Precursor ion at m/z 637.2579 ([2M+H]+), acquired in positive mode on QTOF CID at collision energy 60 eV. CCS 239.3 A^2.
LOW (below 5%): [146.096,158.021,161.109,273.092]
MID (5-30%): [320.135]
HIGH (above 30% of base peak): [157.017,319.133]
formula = C16H19ClN4O
smiles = c1(Cl)c(C(=O)N2CCC(c3cnccc3C)C2)nn(C)c1C
